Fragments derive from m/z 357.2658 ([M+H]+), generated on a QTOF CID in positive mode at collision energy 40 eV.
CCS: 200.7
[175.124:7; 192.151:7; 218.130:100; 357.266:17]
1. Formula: C21H32N4O
2. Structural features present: urea; pyridine; piperidine
3. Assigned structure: O=C(NCC1CCN(c2ccncc2)CC1)NC1CC1C1CCCCC1
